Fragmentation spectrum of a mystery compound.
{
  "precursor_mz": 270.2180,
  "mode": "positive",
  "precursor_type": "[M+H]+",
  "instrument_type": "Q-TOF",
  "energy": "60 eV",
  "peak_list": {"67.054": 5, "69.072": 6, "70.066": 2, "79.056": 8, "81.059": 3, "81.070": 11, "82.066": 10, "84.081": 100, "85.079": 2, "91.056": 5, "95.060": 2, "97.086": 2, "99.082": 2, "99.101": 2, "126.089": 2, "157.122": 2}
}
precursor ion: C14H28N3O2+
diagnostic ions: 70.066 = pyrrolinium (proline/pyrrolidine immonium)
formula: C14H27N3O2
smiles: CN(C)CC1CCN(C(=O)NC(C)C2CCOC2)C1
